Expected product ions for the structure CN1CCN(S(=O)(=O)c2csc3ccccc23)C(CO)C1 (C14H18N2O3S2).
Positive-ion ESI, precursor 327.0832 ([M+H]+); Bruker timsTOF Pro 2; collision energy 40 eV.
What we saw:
abundant (>30%): 85.0771	99.0925 | less abundant (5-30%): 98.0845	111.0926	133.0115	149.0063	196.9734 | low abundance (<5%): 70.0659	82.0660	129.1030	309.0732	327.0850
